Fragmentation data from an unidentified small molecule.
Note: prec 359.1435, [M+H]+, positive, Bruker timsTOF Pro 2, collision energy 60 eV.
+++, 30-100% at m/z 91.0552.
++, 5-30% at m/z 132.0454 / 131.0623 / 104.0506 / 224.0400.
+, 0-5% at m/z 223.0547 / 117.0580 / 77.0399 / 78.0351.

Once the [M+H]+ adduct is accounted for, M = 359.1435 - 1.0073 = 358.1362 Da.
A 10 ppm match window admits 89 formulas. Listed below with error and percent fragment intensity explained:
C14H17F3N6O2 -0.8 ppm, 100%
C12H22N8OS2 +1.2 ppm, 100%
C19H22N2O3S +3.1 ppm, 98%
C11H18N8O6 +3.6 ppm, 100%
C15H22N2O8 -3.9 ppm, 100%
Fragment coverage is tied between C19H22N2O3S and C11H18N8O6; the assignment is C19H22N2O3S (+3.1 ppm, RDBE 10).
With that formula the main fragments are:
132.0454 C8H6NO+, loss of C11H17NO2S
104.0506 C7H6N+, loss of C12H17NO3S
91.0552 C7H7+, loss of C12H16N2O3S; benzyl/tropylium
Fragment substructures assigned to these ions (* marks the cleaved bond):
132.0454 *C(=O)N(*)Cc1ccccc1
104.0506 *N(*)Cc1ccccc1
91.0552 *Cc1ccccc1
The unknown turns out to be N-benzyl-4-(1,1-dioxo-1lambda6,2-thiazolidin-2-yl)-N-ethylbenzamide; its formula is C19H22N2O3S and its SMILES is CCN(Cc1ccccc1)C(=O)c1ccc(N2CCCS2(=O)=O)cc1.
